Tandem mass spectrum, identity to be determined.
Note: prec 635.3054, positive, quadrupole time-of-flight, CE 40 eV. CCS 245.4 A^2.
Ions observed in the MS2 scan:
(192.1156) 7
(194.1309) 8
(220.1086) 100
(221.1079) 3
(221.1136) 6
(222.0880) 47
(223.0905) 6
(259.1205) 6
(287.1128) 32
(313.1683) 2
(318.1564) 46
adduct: [2M+H]+
formula: C15H19N5O3
groups: amide, lactam, pyrazole
smiles: Cc1c(C2C(C(=O)NCc3ccno3)CC(=O)N2C)cnn1C
name: (2S,3S)-2-(1,5-dimethyl-1H-pyrazol-4-yl)-1-methyl-N-[(1,2-oxazol-5-yl)methyl]-5-oxopyrrolidine-3-carboxamide
